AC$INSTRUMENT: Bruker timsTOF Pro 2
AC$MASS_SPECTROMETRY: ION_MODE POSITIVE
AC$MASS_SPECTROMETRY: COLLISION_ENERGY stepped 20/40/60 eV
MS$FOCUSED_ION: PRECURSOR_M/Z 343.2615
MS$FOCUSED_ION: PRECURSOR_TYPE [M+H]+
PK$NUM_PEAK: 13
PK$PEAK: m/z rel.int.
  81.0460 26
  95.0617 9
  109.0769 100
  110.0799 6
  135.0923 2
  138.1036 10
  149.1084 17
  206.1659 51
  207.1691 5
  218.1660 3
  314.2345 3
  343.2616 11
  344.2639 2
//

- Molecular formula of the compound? C19H30N6
- Annotated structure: CCn1cc(CNCC2CCCN(C3CC3)C2c2ccnn2C)cn1
